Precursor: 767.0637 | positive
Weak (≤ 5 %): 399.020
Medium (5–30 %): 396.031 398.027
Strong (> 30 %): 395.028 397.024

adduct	[2M+Na]+
neutral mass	372.0369
formula	C15H17ClN2O3S2
instrument	Bruker timsTOF Pro 2
collision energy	20 eV
ccs	262.2
